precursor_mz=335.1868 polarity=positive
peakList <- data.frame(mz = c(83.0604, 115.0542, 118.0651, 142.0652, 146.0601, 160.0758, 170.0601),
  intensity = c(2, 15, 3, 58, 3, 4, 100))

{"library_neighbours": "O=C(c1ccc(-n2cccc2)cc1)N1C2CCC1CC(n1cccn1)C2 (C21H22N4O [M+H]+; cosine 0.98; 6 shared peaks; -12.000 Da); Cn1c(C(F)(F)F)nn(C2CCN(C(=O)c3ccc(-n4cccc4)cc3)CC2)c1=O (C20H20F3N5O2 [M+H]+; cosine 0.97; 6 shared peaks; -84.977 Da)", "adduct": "[M+H]+", "formula": "C20H22N4O", "smiles": "Cn1cncc1C1CCN(C(=O)c2ccc(-n3cccc3)cc2)CC1", "instrument": "Orbitrap ID-X", "collision_energy": "60% (normalized)"}
